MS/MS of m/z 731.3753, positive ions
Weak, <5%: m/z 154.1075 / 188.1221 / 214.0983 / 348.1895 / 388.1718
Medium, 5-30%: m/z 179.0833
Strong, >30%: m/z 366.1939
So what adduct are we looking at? [2M+H]+
Monoisotopic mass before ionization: 365.1852
Neutral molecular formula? C20H23N5O2
Exercise: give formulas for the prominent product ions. 366.1939 C20H24N5O2+, 179.0833 C9H11N2O2+
Structure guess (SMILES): c1c(C)cc(C)cc1-c1cc(NC(=O)C2CCOC2c2nccn2C)[nH]n1
Give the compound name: (2R,3R)-N-[3-(3,5-dimethylphenyl)-1H-pyrazol-5-yl]-2-(1-methyl-1H-imidazol-2-yl)oxolane-3-carboxamide
Instrument: Bruker timsTOF Pro 2
Energy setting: 20/40/60 eV combined
CCS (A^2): 271.1
